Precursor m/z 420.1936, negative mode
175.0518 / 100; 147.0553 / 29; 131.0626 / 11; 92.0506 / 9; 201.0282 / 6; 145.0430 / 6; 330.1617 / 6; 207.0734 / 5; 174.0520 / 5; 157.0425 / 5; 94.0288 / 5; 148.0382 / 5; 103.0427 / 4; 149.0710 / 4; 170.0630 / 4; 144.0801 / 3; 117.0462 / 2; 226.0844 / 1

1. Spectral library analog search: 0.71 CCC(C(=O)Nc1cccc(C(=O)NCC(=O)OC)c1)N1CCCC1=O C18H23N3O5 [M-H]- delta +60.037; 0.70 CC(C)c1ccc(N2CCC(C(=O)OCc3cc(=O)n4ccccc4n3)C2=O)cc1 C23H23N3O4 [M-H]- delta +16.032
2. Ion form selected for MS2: [M-H]-
3. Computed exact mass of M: 421.2002
4. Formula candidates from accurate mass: C24H33ClFNS (+0.6 ppm), C24H27N3O4 (+1.7 ppm), C12H30F3N9S2 (-2.1 ppm), C22H32FN3S2 (-3.1 ppm), C15H32N7O3PS (-3.8 ppm); 109 CHNOPSFCl formulas within 10 ppm
5. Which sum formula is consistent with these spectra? C24H27N3O4
6. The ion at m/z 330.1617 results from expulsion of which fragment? C3H6O3
7. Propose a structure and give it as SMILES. COC(=O)CNC(=O)c1cccc(NC(=O)C2C3CC2CN(Cc2ccccc2)C3)c1
8. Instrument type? Bruker timsTOF Pro 2
9. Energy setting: 60 eV
10. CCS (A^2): 204.0
